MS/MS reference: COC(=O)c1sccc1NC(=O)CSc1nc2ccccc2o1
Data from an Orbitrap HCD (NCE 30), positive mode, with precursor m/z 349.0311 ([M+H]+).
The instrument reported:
132.0442 12
151.9798 9 C6H2NO2S+
152.0161 3 C7H6NOS+
164.0162 39 C8H6NOS+
182.0268 2 C8H8NO2S+
192.0110 100 C9H6NO2S+
197.9674 3 C7H4NO2S2+
198.0217 3 C8H8NO3S+
317.0045 8 C14H9N2O3S2+
